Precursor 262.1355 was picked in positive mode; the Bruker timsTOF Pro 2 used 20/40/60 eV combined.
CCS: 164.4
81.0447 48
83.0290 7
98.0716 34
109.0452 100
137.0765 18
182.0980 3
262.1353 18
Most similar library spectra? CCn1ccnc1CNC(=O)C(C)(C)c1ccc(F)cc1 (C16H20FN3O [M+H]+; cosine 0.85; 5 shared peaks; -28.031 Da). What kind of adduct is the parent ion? [M+H]+. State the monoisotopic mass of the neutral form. 261.1277. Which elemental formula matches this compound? C14H16FN3O. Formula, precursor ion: C14H17FN3O+. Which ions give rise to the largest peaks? 182.0980 C10H13FNO+, 137.0765 C9H10F+, 109.0452 C7H6F+, 98.0716 C4H8N3+, 81.0447 C4H5N2+. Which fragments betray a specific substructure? 109.0452 = fluorobenzyl. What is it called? 2-(4-fluorophenyl)-N-[(1H-imidazol-2-yl)methyl]butanamide. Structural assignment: CCC(C(=O)NCc1ncc[nH]1)c1ccc(F)cc1.
